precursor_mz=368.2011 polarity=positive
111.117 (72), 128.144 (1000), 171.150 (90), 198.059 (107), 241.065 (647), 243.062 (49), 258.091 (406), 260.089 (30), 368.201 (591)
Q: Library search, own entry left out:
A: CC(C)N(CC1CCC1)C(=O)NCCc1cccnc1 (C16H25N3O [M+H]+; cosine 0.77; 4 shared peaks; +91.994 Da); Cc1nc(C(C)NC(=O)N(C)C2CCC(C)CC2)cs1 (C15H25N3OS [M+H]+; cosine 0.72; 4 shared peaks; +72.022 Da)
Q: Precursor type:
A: [M+H]+
Q: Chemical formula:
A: C18H29N3O3S
Q: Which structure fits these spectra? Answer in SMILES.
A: CNS(=O)(=O)c1cccc(C(C)NC(=O)NC2CCC(C)(C)CC2)c1
Q: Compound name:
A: 1-(4,4-dimethylcyclohexyl)-3-{1-[3-(methylsulfamoyl)phenyl]ethyl}urea
Q: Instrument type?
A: Bruker timsTOF Pro 2
Q: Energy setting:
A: 20 eV
Q: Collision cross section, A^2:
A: 189.8
